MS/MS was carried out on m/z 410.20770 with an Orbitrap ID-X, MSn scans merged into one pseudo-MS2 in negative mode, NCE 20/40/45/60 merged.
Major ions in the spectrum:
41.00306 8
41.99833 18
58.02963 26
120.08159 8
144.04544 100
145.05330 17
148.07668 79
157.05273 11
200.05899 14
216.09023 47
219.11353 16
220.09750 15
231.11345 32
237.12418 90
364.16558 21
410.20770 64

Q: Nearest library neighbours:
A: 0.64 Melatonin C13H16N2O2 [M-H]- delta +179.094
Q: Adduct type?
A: [M-H]-
Q: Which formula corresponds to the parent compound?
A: C23H29N3O4
Q: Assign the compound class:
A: Organoheterocyclic compounds / Indoles and derivatives
Q: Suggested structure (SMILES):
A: CCOC(=O)c1c(C)[nH]c(CCC(=O)NCCc2c[nH]c3ccc(OC)cc23)c1C
Q: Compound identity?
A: ETHYL 5-(2-{[2-(5-METHOXY-1H-INDOL-3-YL)ETHYL]CARBAMOYL}ETHYL)-2,4-DIMETHYL-1H-PYRROLE-3-CARBOXYLATE
